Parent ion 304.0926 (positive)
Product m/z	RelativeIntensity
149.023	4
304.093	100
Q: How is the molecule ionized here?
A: [M+H]+
Q: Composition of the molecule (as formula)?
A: C14H13N3O5
Q: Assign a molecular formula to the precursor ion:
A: C14H14N3O5+
Q: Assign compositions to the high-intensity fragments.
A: 149.023 C8H5O3+
Q: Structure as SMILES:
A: c1cc(C(=O)Nc2cnc(OC)nc2OC)cc2c1OCO2
Q: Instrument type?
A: Orbitrap ID-X
Q: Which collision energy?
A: NCE 20%
